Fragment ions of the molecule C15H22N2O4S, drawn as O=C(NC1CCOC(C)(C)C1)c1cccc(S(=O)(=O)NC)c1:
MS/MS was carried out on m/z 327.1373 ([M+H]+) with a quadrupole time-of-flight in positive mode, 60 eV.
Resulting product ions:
67.0555 (6.9) (C5H7+)
74.0162 (11.8) (C6H2+)
75.0242 (35.9) (C6H3+)
77.0399 (23.4) (C6H5+)
79.0544 (4.6) (C6H7+)
92.0505 (39.1) (C6H6N+)
93.0351 (5.1) (C6H5O+)
93.0704 (11.2) (C7H9+)
94.0659 (33.4) (C6H8N+)
95.0863 (45.8) (C7H11+)
103.0182 (31.4) (C7H3O+)
104.0261 (6.4) (C7H4O+)
105.0345 (37.9) (C7H5O+)
107.0123 (9.4)
120.0459 (19.2) (C7H6NO+)
121.0284 (7.7) (C7H5O2+)
122.0606 (100.0) (C7H8NO+)
168.9966 (17.2) (C7H5O3S+)
170.0275 (29.9) (C7H8NO2S+)
198.0251 (38.9)
CCS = 181.7
